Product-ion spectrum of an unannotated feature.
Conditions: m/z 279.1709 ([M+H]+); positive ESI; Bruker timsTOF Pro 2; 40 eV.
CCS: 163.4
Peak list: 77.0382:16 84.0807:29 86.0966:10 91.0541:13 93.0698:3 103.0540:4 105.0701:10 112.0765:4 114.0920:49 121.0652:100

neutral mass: 278.1630
precursor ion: C15H23N2O3+
fragments: 121.0652 C8H9O+, 114.0920 C6H12NO+, 84.0807 C5H10N+
diagnostic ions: 91.0541 = benzyl/tropylium; 77.0382 = phenyl
formula: C15H22N2O3
smiles: CCN1CCOC(C(=O)NCc2cccc(CO)c2)C1
name: 4-ethyl-N-{[3-(hydroxymethyl)phenyl]methyl}morpholine-2-carboxamide
